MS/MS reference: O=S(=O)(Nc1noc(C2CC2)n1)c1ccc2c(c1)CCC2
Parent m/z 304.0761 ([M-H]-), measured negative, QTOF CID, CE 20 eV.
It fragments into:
x=123.0441; rel_int=2 / x=181.0328; rel_int=100; id=C9H9O2S- / x=221.0393; rel_int=11 / x=304.0772; rel_int=37; id=C14H14N3O3S-
